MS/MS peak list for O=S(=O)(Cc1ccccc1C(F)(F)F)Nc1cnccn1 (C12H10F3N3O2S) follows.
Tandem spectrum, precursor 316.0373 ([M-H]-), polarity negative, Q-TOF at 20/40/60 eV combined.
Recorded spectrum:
92.0260:14 93.0342:39 145.0269:8 156.9953:47 220.9898:6 316.0379:100
CCS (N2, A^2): 161.2
